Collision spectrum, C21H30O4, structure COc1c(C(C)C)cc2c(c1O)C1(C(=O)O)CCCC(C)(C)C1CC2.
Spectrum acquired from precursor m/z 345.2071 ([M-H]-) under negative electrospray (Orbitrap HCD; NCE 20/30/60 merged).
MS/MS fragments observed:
intense [>30%] | 286.1927 301.2166 345.2070
moderate [5-30%] | 271.1691 285.1849
